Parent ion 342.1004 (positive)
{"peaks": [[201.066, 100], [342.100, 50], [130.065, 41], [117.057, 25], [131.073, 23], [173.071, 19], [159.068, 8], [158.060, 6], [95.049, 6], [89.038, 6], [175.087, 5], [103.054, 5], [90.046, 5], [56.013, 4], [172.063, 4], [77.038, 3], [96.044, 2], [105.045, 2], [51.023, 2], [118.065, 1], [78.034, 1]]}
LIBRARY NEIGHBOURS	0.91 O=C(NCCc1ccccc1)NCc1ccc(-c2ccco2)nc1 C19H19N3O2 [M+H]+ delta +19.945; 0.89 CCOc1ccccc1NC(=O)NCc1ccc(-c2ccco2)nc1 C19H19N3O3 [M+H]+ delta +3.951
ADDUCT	[M+H]+
NEUTRAL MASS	341.0931
CANDIDATE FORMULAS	C18H16ClN3O2 (+0.1 ppm), C11H15F4N5OS (-0.6 ppm), C11H21ClF4NO2P (-1.0 ppm), C12H21Cl2F4NO (-1.5 ppm), C12H16F4N3O2P (+4.4 ppm); 36 CHNOPSFCl formulas within 5 ppm
FORMULA	C18H16ClN3O2
SMILES	O=C(NCc1ccc(Cl)cc1)NCc1ccc(-c2ccoc2)nc1
INSTRUMENT	Orbitrap ID-X, MSn scans merged into one pseudo-MS2
COLLISION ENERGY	merged NCE 20/40/45/60
